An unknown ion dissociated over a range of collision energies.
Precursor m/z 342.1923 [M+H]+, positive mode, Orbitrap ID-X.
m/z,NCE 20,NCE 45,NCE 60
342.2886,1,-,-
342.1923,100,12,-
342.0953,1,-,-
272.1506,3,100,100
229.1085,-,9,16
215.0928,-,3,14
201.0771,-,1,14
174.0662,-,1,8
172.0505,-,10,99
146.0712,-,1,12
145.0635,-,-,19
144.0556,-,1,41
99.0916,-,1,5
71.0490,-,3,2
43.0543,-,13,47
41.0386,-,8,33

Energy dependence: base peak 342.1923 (C18H24N5O2+) at low CE -> 272.1506 (C14H18N5O+) at high CE.
1. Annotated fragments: 272.1506 C14H18N5O+, 229.1085 C12H13N4O+, 215.0928 C11H11N4O+, 201.0771 C10H9N4O+, 172.0505 C9H6N3O+, 146.0712 C8H8N3+, 145.0635 C8H7N3+, 144.0556 C8H6N3+
2. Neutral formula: C18H23N5O2
3. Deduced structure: CC(C)C(=O)N1CCCN(C(=O)c2ccnc(-n3ccnc3)c2)CC1
